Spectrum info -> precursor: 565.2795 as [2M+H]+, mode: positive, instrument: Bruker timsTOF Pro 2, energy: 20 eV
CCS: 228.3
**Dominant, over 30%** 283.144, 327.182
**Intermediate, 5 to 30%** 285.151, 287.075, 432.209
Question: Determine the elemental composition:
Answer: C17H18N2O2
Question: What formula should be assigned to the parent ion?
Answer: C34H37N4O4+
